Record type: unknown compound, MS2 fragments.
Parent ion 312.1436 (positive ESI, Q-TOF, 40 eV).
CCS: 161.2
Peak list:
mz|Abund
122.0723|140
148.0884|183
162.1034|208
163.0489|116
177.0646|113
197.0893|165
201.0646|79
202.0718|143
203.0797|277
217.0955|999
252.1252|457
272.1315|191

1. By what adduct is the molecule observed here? [M+H]+
2. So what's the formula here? C14H16F3N5
3. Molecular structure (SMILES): Cn1cc(C(F)(F)F)nc1C1CCCN(c2cnccn2)C1
